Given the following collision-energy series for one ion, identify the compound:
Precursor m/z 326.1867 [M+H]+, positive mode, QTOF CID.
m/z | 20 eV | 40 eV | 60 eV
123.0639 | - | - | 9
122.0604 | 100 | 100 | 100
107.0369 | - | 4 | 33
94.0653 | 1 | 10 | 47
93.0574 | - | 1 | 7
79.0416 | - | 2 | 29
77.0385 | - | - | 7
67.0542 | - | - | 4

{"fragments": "122.0604 C7H8NO+, 107.0369 C6H5NO+, 94.0653 C6H8N+, 79.0416 C5H5N+", "formula": "C19H23N3O2", "smiles": "CCc1[nH]ccc1C(=O)NCC1CC(=O)N(C)C1c1ccccc1"}
